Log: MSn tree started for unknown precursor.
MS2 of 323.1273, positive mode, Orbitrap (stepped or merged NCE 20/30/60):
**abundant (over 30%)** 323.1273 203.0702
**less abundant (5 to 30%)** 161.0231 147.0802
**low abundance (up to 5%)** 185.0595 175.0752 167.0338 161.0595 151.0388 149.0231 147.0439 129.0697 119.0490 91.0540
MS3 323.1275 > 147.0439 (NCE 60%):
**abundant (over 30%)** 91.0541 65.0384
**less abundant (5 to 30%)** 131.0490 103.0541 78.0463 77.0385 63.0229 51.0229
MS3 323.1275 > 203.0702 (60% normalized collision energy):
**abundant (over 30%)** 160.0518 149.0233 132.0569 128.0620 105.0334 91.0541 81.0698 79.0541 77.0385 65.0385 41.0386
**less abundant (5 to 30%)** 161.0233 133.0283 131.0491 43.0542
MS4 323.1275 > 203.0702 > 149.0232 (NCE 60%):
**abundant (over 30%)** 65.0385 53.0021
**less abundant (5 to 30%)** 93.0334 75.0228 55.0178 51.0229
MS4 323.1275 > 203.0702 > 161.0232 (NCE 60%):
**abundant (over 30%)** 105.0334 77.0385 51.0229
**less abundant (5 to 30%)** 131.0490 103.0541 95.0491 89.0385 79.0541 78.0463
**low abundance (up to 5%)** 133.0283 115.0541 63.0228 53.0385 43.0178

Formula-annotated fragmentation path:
C20H19O4+ -(C11H12O2)-> C9H7O2+
C20H19O4+ -(C8H8O)-> C12H11O3+ -(C4H6)-> C8H5O3+
C20H19O4+ -(C8H8O)-> C12H11O3+ -(C3H6)-> C9H5O3+
1. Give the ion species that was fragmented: [M+H]+
2. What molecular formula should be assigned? C20H18O4
3. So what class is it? Linear 1,3-diarylpropanoids
4. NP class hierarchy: Shikimates and Phenylpropanoids / Flavonoids
5. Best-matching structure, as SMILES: CC1(C)C=Cc2c(ccc(C(=O)C=Cc3ccc(O)cc3)c2O)O1
6. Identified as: Isobavachromene
7. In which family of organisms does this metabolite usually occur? Moraceae
